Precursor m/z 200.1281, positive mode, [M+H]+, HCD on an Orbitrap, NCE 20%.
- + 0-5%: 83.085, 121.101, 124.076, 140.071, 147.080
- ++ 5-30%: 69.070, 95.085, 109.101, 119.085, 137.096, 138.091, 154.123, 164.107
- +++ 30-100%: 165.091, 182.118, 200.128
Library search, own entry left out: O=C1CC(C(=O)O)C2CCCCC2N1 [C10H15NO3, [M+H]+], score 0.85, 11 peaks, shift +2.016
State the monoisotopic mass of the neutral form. 199.1208
Determine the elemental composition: C10H17NO3
Formula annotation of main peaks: 182.118 C10H16NO2+; 165.091 C10H13O2+; 137.096 C9H13O+
Best-matching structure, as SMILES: CC(C)CC1CC(C(=O)O)CC(=O)N1
